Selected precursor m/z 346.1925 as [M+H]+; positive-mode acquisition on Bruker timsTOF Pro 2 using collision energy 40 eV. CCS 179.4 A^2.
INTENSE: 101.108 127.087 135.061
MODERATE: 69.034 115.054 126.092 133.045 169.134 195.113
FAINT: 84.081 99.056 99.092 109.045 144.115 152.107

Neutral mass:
345.1853
Which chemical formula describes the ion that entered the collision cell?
C19H25FN3O2+
Key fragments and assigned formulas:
195.113 C10H15N2O2+; 169.134 C9H17N2O+; 135.061 C9H8F+; 127.087 C6H11N2O+; 101.108 C5H13N2+
Write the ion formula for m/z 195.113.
C10H15N2O2+
Which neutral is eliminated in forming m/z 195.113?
C9H10FN
What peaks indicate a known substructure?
109.045 = fluorobenzyl
Elemental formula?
C19H24FN3O2
Compute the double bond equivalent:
9
Substructure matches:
amide; urea; benzene ring; aryl fluoride
Please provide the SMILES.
O=C(NC1CCc2c(F)cccc21)N1CCCN(C(=O)C2CC2)CC1
